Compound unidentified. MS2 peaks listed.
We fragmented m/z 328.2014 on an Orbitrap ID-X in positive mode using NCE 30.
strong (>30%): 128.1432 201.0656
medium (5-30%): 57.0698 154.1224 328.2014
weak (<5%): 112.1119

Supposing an [M+H]+ ion, M works out to 328.2014 - 1.0073 = 327.1941 Da.
Candidates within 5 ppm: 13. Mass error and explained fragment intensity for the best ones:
C9H23F2N9O2 -0.5 ppm, 100%
C19H25N3O2 -1.7 ppm, 100%
C10H27FN7O2P -2.0 ppm, 100%
C14H25F4N3O +2.3 ppm, 44%
C11H27ClFN7O -2.6 ppm, 94%
Parsimony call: C19H25N3O2 (-1.7 ppm, RDBE 9) beats C9H23F2N9O2, which covers the fragments equally but needs more heteroatom kinds.
Breaking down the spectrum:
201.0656 C11H9N2O2+, loss of C8H17N
154.1224 C9H16NO+, loss of C10H10N2O
128.1432 C8H18N+, loss of C11H8N2O2
57.0698 C4H9+, loss of C15H17N3O2; butyl cation
Fragment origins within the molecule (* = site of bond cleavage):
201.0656 *C(=O)Nc1ccc2ccn(C)c(=O)c2c1
154.1224 *C(=O)N1CCC(C(C)(C)C)C1
128.1432 *N1CCC(C(C)(C)C)C1
57.0698 *C(C)(C)C
Compound: c1cn(C)c(=O)c2cc(NC(=O)N3CCC(C(C)(C)C)C3)ccc12; Formula: C19H25N3O2
